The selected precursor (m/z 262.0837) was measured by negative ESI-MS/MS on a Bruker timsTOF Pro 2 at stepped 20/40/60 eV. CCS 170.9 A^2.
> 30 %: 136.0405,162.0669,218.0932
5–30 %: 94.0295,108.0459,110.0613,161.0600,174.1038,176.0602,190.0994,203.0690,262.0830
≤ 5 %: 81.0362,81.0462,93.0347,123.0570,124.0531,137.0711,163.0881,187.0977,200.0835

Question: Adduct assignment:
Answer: [M-H]-
Question: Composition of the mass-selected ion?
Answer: C12H12N3O4-
Question: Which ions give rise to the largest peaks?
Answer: 218.0932 C11H12N3O2-, 174.1038 C10H12N3-, 136.0405 C7H6NO2-
Question: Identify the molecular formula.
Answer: C12H13N3O4
Question: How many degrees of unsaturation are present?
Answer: 8
Question: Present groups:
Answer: carboxylic acid, amide, furan, pyrazole
Question: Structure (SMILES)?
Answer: Cc1oc(CNC(=O)c2ccnn2C)cc1C(=O)O
